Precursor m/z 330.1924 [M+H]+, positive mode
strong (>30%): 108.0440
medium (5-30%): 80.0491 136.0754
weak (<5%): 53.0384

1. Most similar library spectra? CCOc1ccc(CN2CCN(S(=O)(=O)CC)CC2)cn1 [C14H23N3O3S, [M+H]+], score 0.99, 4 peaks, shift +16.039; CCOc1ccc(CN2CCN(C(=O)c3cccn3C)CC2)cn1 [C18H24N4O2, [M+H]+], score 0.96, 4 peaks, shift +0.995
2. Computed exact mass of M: 329.1852
3. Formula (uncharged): C17H23N5O2
4. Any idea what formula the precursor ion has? C17H24N5O2+
5. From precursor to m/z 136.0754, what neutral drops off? C9H14N4O
6. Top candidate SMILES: C(C)Oc1ccc(CN2CCC(NC(=O)c3ccnn3C)C2)cn1
7. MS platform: Orbitrap ID-X
8. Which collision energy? NCE 60
